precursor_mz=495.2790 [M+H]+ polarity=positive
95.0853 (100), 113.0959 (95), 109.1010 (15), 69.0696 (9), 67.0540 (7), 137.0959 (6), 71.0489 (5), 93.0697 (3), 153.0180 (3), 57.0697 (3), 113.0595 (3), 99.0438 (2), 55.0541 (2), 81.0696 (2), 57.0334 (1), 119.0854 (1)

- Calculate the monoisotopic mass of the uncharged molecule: 494.2727
- State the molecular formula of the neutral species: C23H42O11
- Main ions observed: 137.0959 C9H13O+, 113.0959 C7H13O+, 109.1010 C8H13+, 95.0853 C7H11+, 93.0697 C7H9+, 71.0489 C4H7O+, 69.0696 C5H9+, 67.0540 C5H7+
- What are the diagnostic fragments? 57.0697 = butyl cation
- Class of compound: Carbohydrates and carbohydrate conjugates
- Canonical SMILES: C1(O)C(CO)OC(OC(CC(O)CC(=O)OC(CC(O)CC(=O)O)C(C)CC)C(C)CC)C1O
- Instrument: Orbitrap ID-X
- CE: NCE 60%
